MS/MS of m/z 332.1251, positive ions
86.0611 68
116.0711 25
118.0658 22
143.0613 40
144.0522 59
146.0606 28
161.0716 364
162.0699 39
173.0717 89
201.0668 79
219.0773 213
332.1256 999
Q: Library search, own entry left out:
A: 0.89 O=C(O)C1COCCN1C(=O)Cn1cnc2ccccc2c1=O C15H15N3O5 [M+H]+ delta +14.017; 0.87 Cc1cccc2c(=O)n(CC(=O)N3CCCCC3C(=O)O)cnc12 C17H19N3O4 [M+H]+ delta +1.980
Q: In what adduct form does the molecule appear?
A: [M+H]+
Q: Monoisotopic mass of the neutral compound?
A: 331.1168
Q: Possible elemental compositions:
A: C13H18FN3O6 (-0.4 ppm), C16H17N3O5 (+3.0 ppm), C14H22FN3OS2 (-3.0 ppm); 56 CHNOPSFCl formulas within 10 ppm
Q: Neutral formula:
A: C16H17N3O5
Q: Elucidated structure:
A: Cc1cccc2c(=O)n(CC(=O)N3CCOCC3C(=O)O)cnc12
Q: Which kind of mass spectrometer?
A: Bruker timsTOF Pro 2
Q: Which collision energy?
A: stepped 20/40/60 eV
